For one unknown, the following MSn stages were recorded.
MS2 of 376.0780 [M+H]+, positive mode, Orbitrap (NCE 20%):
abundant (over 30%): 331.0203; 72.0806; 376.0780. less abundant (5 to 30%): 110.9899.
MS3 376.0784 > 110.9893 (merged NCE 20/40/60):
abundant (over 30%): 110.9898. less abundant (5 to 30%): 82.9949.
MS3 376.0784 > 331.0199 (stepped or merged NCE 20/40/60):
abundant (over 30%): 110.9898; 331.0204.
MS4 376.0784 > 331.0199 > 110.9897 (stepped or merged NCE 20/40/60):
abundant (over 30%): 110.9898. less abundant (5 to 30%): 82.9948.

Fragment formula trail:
C17H18N3O3S2+ -(C12H15N3O2S)-> C5H3OS+
C17H18N3O3S2+ -(C2H7N)-> C15H11N2O3S2+ -(C10H8N2O2S)-> C5H3OS+
FORMULA: C17H17N3O3S2
SMILES: N(CCN(C)C)(C(=O)c1cccs1)c1nc2cc3c(cc2s1)OCO3
